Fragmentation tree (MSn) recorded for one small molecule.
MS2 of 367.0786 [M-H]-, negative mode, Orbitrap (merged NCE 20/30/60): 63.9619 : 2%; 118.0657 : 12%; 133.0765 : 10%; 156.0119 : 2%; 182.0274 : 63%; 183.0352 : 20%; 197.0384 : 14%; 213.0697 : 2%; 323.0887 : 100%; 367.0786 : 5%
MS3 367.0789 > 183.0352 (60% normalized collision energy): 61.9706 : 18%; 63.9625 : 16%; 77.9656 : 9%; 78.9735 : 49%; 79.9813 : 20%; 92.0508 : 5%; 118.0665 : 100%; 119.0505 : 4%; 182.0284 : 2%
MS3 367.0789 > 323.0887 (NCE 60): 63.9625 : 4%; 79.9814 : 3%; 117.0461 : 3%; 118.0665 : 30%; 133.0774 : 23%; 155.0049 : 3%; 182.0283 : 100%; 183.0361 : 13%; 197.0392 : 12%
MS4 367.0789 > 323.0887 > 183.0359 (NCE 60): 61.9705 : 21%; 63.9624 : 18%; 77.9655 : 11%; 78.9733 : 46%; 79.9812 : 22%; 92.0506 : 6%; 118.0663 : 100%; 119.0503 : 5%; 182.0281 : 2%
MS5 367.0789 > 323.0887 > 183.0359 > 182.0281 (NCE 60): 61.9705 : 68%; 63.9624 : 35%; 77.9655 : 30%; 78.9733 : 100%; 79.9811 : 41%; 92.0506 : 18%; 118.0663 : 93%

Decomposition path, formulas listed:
C16H19N2O4S2- -(C8H10NO2S)-> C8H9NO2S-
C16H19N2O4S2- -(CO2)-> C15H19N2O2S2- -(C7H10NS)-> C8H9NO2S- -(H)-> C8H8NO2S-
Question: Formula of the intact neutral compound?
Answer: C16H20N2O4S2
Question: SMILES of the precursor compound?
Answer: CC(c1ccc(S(N)(=O)=O)cc1)N(C)Cc1cc(C(=O)O)sc1C
